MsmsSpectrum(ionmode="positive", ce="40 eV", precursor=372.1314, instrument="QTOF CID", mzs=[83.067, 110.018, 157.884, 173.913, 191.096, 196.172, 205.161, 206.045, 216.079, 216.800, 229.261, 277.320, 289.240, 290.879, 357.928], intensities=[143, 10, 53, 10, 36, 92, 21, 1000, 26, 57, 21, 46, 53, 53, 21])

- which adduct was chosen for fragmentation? [M+Na]+
- Neutral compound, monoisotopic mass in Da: 349.1418
- Possible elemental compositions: C15H20ClN7O (+1.1 ppm), C17H26ClF2NS (-5.9 ppm), C17H29Cl2NS (+6.9 ppm), C16H23N5S2 (+7.7 ppm); 64 CHNOPSFCl formulas within 10 ppm
- What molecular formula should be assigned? C15H20ClN7O
- Which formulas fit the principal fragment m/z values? 206.045 C8H10ClN3Na+
- Resolved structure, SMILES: CC(C)c1nc(NC(=O)c2nc(N3CCCC3)ncc2Cl)n(C)n1
